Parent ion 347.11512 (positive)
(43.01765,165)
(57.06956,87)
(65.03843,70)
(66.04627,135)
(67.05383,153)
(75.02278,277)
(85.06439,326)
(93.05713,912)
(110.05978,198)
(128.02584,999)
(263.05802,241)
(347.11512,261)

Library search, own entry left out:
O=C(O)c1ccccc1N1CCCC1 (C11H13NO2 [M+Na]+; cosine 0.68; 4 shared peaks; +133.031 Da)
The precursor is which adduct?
[M+H]+
What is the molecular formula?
C18H19ClN2O3
Q: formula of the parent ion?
C18H20ClN2O3+
Diagnostic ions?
57.06956 = butyl cation
Structure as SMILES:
O=C(Nc1ccc(Cl)cc1)Nc1cccc(OCC2CCCO2)c1
Can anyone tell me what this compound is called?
N-(4-chlorophenyl)-N'-[3-(tetrahydro-2-furanylmethoxy)phenyl]urea
Which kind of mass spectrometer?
Orbitrap ID-X, MSn scans merged into one pseudo-MS2
Energy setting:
NCE 20/30/40/60 merged
